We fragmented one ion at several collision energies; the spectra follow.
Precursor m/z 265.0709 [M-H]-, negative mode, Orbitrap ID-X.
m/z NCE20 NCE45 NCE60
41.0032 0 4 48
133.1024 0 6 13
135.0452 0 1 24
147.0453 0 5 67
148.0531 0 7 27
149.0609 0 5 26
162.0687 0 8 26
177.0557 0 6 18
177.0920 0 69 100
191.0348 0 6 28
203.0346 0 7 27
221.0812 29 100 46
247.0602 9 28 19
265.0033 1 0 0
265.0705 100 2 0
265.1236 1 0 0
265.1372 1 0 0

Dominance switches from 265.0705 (C13H13O6-) to 177.0920 (C11H13O2-) across the collision energy range.
Q: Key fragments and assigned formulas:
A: 247.0602 C13H11O5-; 221.0812 C12H13O4-; 203.0346 C11H7O4-; 191.0348 C10H7O4-; 177.0920 C11H13O2-; 177.0557 C10H9O3-; 162.0687 C10H10O2-; 149.0609 C9H9O2-
Q: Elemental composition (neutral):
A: C13H14O6
Q: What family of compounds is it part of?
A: Benzenoids > Benzene and substituted derivatives > Benzoic acids and derivatives
Q: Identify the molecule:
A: Dihydrocitrinone
Q: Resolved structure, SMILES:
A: c1(C(=O)O)c(O)c(C)c2c(c1O)C(=O)OC(C)C2C
